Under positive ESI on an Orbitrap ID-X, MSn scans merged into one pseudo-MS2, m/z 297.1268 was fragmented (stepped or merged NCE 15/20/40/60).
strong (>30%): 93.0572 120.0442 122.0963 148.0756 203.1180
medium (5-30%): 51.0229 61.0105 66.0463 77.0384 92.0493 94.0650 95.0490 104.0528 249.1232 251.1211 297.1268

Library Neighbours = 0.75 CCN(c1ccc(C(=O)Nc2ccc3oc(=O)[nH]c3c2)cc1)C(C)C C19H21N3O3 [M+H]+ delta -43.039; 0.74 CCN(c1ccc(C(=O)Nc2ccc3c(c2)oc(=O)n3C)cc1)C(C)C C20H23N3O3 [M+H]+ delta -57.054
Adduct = [M+H]+
Candidate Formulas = C14H20N2O3S (+0.2 ppm), C12H14F2N6O (-0.6 ppm), C13H22ClFO4 (+1.5 ppm), C8H21N6O2PS (+3.7 ppm); 15 CHNOPSFCl formulas within 5 ppm
Formula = C14H20N2O3S
Diagnostic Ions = 77.0384 = phenyl
Smiles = CCN(C(=O)NC(CCSC)C(=O)O)c1ccccc1
